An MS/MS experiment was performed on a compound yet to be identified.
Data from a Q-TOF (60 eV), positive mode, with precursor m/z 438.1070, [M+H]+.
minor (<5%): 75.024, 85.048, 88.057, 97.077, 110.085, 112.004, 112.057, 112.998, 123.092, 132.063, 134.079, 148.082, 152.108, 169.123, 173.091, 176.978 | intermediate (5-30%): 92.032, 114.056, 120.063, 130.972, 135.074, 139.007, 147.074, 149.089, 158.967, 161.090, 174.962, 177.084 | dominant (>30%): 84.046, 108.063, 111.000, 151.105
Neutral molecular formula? C17H22ClF2N3O4S. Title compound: 4-(2-chlorobenzenesulfonyl)-2-[4-(2,2-difluoroethyl)piperazine-1-carbonyl]morpholine. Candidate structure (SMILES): O=C(C1CN(S(=O)(=O)c2ccccc2Cl)CCO1)N1CCN(CC(F)F)CC1.
